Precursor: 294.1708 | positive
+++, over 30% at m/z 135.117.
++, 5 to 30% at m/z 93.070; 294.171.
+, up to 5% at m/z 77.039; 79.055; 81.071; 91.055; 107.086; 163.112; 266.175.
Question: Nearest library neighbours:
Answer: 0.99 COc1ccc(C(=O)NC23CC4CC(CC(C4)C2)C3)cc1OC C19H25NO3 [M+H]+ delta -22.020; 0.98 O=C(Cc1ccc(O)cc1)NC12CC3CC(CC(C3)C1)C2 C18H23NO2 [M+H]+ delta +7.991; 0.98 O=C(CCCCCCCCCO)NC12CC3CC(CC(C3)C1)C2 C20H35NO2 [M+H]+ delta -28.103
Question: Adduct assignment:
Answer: [M+H]+
Question: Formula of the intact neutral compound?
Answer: C16H23NO4
Question: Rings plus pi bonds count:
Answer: 6
Question: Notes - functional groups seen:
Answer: carboxylic acid, amide, alcohol, pyrrolidine
Question: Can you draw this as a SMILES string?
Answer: O=C(O)C1CC(O)CN1C(=O)C12CC3CC(CC(C3)C1)C2
Question: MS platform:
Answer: Bruker timsTOF Pro 2
Question: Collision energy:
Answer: stepped 20/40/60 eV
Question: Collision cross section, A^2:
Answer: 166.3
